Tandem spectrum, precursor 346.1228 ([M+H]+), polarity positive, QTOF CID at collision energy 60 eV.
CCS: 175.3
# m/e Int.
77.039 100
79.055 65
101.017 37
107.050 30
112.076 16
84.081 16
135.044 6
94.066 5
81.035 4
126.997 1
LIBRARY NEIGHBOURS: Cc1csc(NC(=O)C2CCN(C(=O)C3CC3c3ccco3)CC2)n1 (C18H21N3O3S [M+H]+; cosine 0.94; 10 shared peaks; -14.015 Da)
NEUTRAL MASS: 345.1147
FORMULA: C17H19N3O3S
SMILES: O=C(Nc1nccs1)C1CCN(C(=O)C2CC2c2ccco2)CC1
